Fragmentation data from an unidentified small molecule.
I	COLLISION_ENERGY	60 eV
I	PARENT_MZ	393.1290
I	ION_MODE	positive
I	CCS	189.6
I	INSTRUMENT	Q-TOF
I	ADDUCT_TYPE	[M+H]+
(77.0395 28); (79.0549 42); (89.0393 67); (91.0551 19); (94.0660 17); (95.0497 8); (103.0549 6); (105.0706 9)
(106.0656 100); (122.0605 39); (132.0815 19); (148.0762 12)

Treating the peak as [M+H]+ leaves a neutral of 393.1290 - 1.0073 = 392.1217 Da.
formula_candidates=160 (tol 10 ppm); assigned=C19H21FN2O4S; error=+2.8 ppm; rdbe=10
Given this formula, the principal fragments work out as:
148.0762 C9H10NO+, loss of C10H12FNO3S
106.0656 C7H8N+, loss of C12H14FNO4S
Q: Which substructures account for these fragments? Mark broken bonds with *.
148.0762 *c1ccc(CNC(C)=O)cc1
106.0656 *NCc1ccc(*)cc1
Assigned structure CC(=O)NCc1ccc(S(=O)(=O)N2CCOCC2c2cccc(F)c2)cc1; molecular formula C19H21FN2O4S.
